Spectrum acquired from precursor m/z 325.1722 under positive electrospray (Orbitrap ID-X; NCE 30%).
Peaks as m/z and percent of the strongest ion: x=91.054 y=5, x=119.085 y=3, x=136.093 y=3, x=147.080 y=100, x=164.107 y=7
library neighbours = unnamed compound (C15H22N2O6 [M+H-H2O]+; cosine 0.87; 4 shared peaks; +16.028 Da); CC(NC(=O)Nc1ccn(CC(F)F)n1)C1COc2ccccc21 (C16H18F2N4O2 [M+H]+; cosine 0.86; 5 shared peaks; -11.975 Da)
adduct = [M+H]+
formula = C17H22F2N2O2
fragments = 164.107 C10H14NO+; 147.080 C10H11O+; 91.054 C7H7+
diagnostic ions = 91.054 = benzyl/tropylium
groups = urea, benzene ring
smiles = O=C(NCC1CCOc2ccccc21)NC1CCC(F)(F)CC1
